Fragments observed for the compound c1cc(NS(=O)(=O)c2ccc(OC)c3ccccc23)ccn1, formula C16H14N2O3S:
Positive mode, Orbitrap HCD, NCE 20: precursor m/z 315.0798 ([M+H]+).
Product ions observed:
+ <5%	157.0649 [C11H9O+]
++ 5-30%	157.0067 [C5H5N2O2S+], 173.0600, 221.0271 [C11H9O3S+]
+++ >30%	315.0800 [C16H15N2O3S+]
